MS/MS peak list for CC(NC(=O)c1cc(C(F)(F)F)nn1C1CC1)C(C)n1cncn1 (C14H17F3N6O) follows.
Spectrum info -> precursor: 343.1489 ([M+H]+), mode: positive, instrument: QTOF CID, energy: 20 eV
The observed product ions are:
m/z 274.1170 = 100 [C12H15F3N3O+]; 203.0435 = 9 [C8H6F3N2O+]; 343.1500 = 3 [C14H18F3N6O+]; 220.0704 = 3 [C8H9F3N3O+]; 112.1127 = 3.
